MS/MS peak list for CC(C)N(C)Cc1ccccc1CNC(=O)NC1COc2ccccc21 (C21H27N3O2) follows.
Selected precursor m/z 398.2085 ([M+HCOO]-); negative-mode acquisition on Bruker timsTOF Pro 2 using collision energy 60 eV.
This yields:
High (30-100%) | 93.0337 / 107.0496
Mid (5-30%) | 118.0282 / 134.0606
